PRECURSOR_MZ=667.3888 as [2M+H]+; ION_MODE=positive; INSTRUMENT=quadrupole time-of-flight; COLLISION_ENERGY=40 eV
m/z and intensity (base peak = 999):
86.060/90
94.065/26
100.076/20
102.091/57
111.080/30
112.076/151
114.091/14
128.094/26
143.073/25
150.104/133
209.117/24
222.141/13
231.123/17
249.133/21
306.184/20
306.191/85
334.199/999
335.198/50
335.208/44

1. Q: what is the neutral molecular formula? C15H23N7O2
2. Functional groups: lactam; alcohol; tertiary amine; pyrazole
3. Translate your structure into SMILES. CN(CCO)Cc1cn(C2CCCN(c3cnn(C)c3)C2=O)nn1
